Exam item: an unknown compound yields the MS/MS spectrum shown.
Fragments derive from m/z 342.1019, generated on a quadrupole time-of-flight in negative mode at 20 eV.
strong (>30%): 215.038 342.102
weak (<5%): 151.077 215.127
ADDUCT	[M-H]-
FORMULA	C15H21NO6S
SMILES	COc1cc(C)c(S(=O)(=O)N2CCCCC2C(=O)O)cc1OC
